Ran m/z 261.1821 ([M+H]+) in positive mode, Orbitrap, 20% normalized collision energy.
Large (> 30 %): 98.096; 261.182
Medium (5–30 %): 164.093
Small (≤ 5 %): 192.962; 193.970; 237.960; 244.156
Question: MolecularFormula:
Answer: C13H20N6
Question: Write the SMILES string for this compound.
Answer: CN(CC1CCNCC1)c1ncnc2c1cnn2C
